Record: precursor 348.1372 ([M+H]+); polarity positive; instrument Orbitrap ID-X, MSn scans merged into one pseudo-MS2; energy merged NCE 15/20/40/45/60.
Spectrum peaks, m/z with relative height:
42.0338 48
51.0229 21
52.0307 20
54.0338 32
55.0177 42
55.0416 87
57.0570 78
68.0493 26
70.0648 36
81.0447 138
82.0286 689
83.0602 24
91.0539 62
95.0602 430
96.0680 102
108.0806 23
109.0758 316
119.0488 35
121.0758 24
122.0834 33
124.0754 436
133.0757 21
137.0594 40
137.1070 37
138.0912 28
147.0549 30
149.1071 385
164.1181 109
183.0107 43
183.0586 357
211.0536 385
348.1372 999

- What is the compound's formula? C17H21N3O3S
- Candidate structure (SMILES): CC(=O)c1cccc(S(=O)(=O)N2CCCC(c3ccn(C)n3)C2)c1
